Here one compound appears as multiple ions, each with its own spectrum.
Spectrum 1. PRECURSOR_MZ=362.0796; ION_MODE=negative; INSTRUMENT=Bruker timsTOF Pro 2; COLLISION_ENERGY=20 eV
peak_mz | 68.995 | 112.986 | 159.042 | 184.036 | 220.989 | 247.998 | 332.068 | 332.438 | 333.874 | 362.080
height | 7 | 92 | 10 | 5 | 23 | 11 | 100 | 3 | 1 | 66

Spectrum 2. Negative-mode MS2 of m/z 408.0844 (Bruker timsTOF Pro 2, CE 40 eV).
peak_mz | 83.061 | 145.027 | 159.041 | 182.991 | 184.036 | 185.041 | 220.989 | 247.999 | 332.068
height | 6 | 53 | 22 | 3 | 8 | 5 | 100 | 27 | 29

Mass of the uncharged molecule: 363.0869 from 362.0796 as [M-H]-, 363.0862 from 408.0844 as [M+HCOO]-.
Formula:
C14H16F3N3O3S
Assign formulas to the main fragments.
from the [M-H]- precursor, 332.068 C13H13F3N3O2S-, 220.989 C8H4F3O2S-, 159.042 C8H6F3-, 68.995 CF3-
Please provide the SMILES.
n1(CCC)c(CO)nnc1S(=O)(=O)Cc1ccccc1C(F)(F)F
